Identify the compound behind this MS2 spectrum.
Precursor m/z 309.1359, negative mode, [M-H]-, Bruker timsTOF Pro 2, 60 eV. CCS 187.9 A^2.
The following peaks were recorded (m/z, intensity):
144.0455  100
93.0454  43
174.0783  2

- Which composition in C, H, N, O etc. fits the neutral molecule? C17H18N4O2
- 2D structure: COc1ccc2[nH]cc(CCNC(=O)Nc3cccnc3)c2c1
- Name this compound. 3-[2-(5-methoxy-1H-indol-3-yl)ethyl]-1-(pyridin-3-yl)urea
